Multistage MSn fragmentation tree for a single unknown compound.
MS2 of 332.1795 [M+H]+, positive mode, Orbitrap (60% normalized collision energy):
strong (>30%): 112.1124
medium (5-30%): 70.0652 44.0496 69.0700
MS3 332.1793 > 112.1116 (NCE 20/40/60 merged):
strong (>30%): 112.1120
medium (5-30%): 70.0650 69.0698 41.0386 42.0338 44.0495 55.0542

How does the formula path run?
C18H26N3OS+ -(C11H12N2OS)-> C7H14N+
1. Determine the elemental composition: C18H25N3OS
2. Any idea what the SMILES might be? CC1CCN(CC(=O)Nc2sc3c(c2C#N)C(C)CCC3)CC1
3. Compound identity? N-(3-cyano-4-methyl-4,5,6,7-tetrahydro-1-benzothien-2-yl)-2-(4-methyl-1-piperidinyl)acetamide
